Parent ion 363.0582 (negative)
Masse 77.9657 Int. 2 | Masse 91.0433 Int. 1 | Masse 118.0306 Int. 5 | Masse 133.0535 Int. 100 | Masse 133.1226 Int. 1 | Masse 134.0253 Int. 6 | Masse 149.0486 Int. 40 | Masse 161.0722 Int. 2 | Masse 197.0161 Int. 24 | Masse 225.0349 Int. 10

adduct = [M-H]-
formula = C17H17ClN2O3S
smiles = CC(=O)Nc1ccc(S(=O)(=O)N2CCC2c2ccc(Cl)cc2)cc1
instrument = Bruker timsTOF Pro 2
collision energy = 40 eV
ccs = 186.8
